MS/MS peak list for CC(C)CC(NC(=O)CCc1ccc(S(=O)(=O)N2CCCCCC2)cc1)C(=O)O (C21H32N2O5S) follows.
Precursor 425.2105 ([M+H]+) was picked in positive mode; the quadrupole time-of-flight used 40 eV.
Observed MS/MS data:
86.097 100
98.096 22
132.102 21
162.059 11
188.144 10
294.116 7
70.065 7
202.160 4
266.121 3
CCS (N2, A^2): 194.5
